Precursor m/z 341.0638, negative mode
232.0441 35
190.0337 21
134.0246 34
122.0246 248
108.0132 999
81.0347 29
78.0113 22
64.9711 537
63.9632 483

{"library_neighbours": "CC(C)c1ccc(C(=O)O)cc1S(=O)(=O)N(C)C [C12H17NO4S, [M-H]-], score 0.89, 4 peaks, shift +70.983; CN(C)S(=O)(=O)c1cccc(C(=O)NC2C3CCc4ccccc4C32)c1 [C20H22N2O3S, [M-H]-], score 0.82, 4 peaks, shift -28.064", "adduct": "[M-H]-", "formula": "C14H18N2O4S2", "fragments": "108.0132 C2H6NO2S-; 64.9711 HO2S-; 63.9632 O2S-", "smiles": "Cc1ccc(CNC(=O)c2cc(S(=O)(=O)N(C)C)oc2C)s1", "instrument": "Bruker timsTOF Pro 2", "collision_energy": "40 eV", "ccs": "185.1"}
